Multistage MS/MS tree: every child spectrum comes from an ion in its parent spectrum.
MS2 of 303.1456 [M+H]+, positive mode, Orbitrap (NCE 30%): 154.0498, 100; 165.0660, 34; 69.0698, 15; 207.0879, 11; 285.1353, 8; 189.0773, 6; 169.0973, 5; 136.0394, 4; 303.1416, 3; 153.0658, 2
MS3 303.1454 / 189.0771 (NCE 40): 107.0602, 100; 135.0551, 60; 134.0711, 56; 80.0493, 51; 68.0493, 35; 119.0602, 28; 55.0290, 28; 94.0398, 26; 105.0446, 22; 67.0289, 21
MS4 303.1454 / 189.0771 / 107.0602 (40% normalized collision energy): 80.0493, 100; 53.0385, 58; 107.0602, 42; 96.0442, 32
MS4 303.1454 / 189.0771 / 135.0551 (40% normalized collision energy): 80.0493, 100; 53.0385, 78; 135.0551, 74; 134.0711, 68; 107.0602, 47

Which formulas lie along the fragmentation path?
C15H19N4O3+, minus C6H10O2 gives C9H9N4O+, minus C3H2N2O gives C6H7N2+
C15H19N4O3+, minus C6H10O2 gives C9H9N4O+, minus C2H2N2 gives C7H7N2O+
1. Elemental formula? C15H18N4O3
2. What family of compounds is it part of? Carboxylic acids and derivatives / Carboxylic acid derivatives
3. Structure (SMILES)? O=C(NCc1noc(C2CCCC2)n1)c1coc(C2CC2)n1
